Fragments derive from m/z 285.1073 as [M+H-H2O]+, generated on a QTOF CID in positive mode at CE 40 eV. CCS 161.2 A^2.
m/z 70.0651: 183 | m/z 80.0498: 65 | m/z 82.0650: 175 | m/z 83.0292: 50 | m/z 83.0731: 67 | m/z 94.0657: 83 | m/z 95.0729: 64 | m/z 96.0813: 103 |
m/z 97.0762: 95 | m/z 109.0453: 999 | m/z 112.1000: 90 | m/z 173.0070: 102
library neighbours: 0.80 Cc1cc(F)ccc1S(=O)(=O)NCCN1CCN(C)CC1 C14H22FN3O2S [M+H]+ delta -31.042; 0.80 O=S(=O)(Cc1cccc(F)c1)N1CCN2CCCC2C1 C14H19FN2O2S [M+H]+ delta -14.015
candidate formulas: C13H17ClF2N4 (-1.3 ppm), C13H19FN2O3S (+1.8 ppm), C12H24ClFO3S (-4.2 ppm), C9H19FN2O8 (-6.5 ppm); 48 CHNOPSFCl formulas within 10 ppm
formula: C13H19FN2O3S
precursor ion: C13H18FN2O2S+
diagnostic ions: 109.0453 = fluorobenzyl
name: 4-(aminomethyl)-1-(4-fluoro-2-methylbenzenesulfonyl)piperidin-4-ol
smiles: Cc1cc(F)ccc1S(=O)(=O)N1CCC(O)(CN)CC1
